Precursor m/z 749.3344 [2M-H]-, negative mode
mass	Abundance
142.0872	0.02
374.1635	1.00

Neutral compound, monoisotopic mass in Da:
375.1707
State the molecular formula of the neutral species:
C18H22FN5O3
Give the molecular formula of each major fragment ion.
374.1635 C18H21FN5O3-
Give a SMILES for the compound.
CC1CC(C(=O)O)CN(C(=O)NCc2ncn(Cc3cccc(F)c3)n2)C1
Instrument:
Bruker timsTOF Pro 2
CE:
20 eV
Collision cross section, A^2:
256.4
